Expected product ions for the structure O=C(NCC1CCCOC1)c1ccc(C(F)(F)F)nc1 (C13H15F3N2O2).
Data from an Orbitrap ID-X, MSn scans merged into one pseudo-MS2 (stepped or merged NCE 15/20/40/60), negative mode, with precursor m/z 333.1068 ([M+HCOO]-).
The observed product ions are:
- large [over 30%]: 146.022 [C6H3F3N-], 287.101 [C13H14F3N2O2-]
- medium [5 to 30%]: 68.996 [CF3-], 76.019 [C5H2N-], 44.998
